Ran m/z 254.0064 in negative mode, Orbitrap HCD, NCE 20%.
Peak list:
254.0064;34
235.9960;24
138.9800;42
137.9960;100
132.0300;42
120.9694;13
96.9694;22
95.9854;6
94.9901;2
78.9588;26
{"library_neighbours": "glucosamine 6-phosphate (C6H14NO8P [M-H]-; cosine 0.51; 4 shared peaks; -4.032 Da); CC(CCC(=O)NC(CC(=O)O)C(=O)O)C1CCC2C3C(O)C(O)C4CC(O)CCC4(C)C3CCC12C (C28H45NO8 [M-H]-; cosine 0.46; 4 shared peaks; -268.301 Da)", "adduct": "[M-H]-", "formula": "C6H10NO8P", "fragments": "235.9960 C6H7NO7P-, 137.9960 C2H5NO4P-, 132.0300 C4H6NO4-, 120.9694 C2H2O4P-, 96.9694 H2O4P-, 78.9588 O3P-", "neutral_losses": "H2O (water) to 235.9960", "class": "Organic acids and derivatives > Carboxylic acids and derivatives > Amino acids, peptides, and analogues", "np_class": "Amino acids and Peptides / Small peptides", "smiles": "O=C(O)CC(NC(=O)CP(=O)(O)O)C(=O)O", "name": "Sparfosic acid"}
